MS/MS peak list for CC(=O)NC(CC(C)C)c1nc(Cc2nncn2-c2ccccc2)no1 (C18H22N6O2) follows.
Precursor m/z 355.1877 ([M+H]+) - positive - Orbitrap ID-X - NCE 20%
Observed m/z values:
strong (>30%): 313.177 355.187
medium (5-30%): 86.096 112.112 128.107 185.082 198.055 200.093 228.088 284.140 296.151
